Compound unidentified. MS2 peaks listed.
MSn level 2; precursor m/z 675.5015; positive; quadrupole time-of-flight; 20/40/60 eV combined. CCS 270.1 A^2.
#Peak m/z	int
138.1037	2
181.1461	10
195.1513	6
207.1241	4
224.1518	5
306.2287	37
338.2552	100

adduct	[2M+H]+
formula	C17H31N5O2
groups	methoxy; urea
smiles	CCC(CC)(CNC(=O)N1CCn2c(C(C)C)nnc2C1C)OC
